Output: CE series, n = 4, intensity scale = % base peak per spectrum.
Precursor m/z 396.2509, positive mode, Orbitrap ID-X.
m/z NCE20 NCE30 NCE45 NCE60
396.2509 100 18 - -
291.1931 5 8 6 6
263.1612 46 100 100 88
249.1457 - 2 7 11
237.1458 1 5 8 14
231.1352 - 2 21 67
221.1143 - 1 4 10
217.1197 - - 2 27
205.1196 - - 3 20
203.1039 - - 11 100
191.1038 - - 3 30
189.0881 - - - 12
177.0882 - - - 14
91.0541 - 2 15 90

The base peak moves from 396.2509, C21H30N7O+, at the lowest energy to 203.1039, C9H11N6+, at the highest.
Q: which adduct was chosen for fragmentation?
[M+H]+
Q: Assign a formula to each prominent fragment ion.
263.1612 C12H19N6O+, 249.1457 C11H17N6O+, 237.1458 C10H17N6O+, 231.1352 C11H15N6+, 217.1197 C10H13N6+, 205.1196 C9H13N6+, 203.1039 C9H11N6+, 191.1038 C8H11N6+
Based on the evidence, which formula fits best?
C21H29N7O
Annotation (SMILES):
COCCCNc1nc(N2CCN(Cc3ccccc3)CC2)nc2c1cnn2C
